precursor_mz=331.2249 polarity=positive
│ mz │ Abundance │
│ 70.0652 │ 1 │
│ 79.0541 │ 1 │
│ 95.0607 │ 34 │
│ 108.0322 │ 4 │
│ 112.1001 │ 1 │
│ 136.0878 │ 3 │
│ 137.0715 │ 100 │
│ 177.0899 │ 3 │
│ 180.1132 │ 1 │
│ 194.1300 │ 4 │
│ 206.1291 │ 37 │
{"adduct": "[M+H]+", "neutral_mass": "330.2168", "formula": "C17H26N6O", "smiles": "CCCc1cc(C(=O)N2CCCN(Cc3nccn3C)CC2)[nH]n1", "name": "1-[(1-methyl-1H-imidazol-2-yl)methyl]-4-(3-propyl-1H-pyrazole-5-carbonyl)-1,4-diazepane", "instrument": "Bruker timsTOF Pro 2", "collision_energy": "60 eV", "ccs": "182.6"}
